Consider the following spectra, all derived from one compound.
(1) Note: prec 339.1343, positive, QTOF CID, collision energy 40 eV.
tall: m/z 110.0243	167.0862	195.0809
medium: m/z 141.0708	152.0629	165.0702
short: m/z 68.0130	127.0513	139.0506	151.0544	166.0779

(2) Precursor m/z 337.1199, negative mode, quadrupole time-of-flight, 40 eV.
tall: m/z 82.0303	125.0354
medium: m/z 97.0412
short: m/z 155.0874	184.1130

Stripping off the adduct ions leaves 338.1270 from 339.1343 as [M+H]+, 338.1272 from 337.1199 as [M-H]-.
Formula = C19H18N2O4
Fragments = from the [M-H]- precursor, 125.0354 C5H5N2O2-, 97.0412 C4H5N2O-, 82.0303 C4H4NO-
Smiles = Cc1ocnc1C(=O)NCC(Cc1ccc2ccccc2c1)C(=O)O
